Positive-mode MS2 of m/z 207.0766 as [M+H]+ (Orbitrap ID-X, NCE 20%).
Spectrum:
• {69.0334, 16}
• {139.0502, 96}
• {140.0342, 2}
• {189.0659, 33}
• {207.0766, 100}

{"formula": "C10H10N2O3", "smiles": "O=C(O)c1ccnc(NC(=O)C2CC2)c1"}
